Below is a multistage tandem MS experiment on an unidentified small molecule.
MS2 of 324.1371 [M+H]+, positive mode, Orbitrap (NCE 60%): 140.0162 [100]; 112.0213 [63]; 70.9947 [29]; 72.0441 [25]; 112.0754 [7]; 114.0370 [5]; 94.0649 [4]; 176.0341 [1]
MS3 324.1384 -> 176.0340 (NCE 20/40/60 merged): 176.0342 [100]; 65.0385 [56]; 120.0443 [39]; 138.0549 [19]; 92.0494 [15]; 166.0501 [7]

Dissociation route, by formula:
C15H22N3O3S+ -(C6H16N2S)-> C9H6NO3+
FORMULA	C15H21N3O3S
SMILES	Cc1nc(C)c(C(=O)N2C(C(=O)N(C)C)CC3OCCC32)s1
